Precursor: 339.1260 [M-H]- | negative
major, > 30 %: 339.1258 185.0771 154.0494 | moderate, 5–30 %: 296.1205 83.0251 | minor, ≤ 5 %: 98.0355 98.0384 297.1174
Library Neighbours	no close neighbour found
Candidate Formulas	C18H17FN4O2 (-0.8 ppm), C10H19ClF2N8O (-1.7 ppm), C19H21N2O2P (-2.3 ppm), C8H20F4N6O2S (+8.3 ppm), C13H23ClF2N4S (+9.6 ppm); 58 CHNOPSFCl formulas within 10 ppm
Formula	C18H17FN4O2
Precursor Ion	C18H16FN4O2-
Smiles	Cc1nc(CNC(=O)NC(c2ccccc2)c2cccc(F)c2)no1
Instrument	Bruker timsTOF Pro 2
Collision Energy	20 eV
Ccs	184.0
